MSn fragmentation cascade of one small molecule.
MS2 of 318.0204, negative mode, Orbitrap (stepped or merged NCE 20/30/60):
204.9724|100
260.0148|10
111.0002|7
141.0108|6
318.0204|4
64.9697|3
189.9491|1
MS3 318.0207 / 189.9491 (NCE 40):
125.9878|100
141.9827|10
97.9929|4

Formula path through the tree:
C12H13ClNO5S-, minus C6H10NO2 gives C6H3ClO3S-
Ion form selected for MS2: [M-H]-. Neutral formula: C12H14ClNO5S. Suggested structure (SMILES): C=CCN(CC(=O)O)S(=O)(=O)c1ccc(OC)c(Cl)c1.
